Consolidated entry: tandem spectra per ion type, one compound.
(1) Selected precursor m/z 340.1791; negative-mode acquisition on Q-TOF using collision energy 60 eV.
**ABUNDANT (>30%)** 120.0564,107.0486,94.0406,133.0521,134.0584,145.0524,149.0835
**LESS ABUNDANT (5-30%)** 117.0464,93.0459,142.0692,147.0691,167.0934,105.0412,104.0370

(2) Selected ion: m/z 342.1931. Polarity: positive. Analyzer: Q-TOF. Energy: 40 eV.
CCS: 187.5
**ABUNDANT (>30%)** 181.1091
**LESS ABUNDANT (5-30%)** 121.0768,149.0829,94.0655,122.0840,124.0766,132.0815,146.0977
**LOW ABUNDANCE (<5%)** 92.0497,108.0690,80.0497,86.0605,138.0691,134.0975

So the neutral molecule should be 341.1864 from 340.1791 as [M-H]-; 341.1858 from 342.1931 as [M+H]+.
Formula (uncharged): C18H23N5O2
What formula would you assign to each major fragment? from the [M+H]+ precursor, 181.1091 C8H13N4O+; 149.0829 C7H9N4+; 122.0840 C7H10N2+; 121.0768 C7H9N2+; 94.0655 C6H8N+
Please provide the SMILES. COC1CN(CC(=O)N2CCc3ccccc3C2)CC1c1c[nH]nn1
